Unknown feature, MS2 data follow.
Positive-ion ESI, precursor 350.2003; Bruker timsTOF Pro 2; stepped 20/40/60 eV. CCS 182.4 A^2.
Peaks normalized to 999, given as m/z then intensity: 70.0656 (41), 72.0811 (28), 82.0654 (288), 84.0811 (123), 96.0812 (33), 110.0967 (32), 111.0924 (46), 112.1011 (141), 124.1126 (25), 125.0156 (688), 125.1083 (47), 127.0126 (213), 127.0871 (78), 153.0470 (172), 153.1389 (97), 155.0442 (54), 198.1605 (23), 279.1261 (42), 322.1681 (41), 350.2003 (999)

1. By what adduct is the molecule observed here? [M+H]+
2. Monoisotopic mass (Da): 349.1921
3. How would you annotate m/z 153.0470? C9H10Cl+
4. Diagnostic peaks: 125.0156 = chlorobenzyl, 70.0656 = pyrrolinium (proline/pyrrolidine immonium)
5. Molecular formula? C19H28ClN3O
6. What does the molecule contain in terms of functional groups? amide; tertiary amine; benzene ring; pyrrolidine; aryl chloride
7. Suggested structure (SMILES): CCC(NC(=O)CN1CCC(N2CCCC2)C1)c1ccc(Cl)cc1
